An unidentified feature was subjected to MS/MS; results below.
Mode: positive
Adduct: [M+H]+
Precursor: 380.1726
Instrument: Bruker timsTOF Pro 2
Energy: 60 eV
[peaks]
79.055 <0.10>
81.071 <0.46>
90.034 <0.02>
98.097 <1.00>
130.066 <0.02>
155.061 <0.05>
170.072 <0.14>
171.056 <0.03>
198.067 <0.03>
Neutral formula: C20H21N5O3. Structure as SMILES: CC(=O)NC(c1nc(-c2ccc(Oc3ncccn3)cc2)no1)C1CCCC1.
